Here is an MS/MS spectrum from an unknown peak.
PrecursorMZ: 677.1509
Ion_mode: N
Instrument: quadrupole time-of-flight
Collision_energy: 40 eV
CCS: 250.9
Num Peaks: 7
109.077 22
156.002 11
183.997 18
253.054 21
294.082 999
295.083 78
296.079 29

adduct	[2M-H]-
formula	C15H15ClFN3O3
smiles	C(NC(=O)c1cnn(CCC)c1)(C(=O)O)c1ccc(Cl)c(F)c1
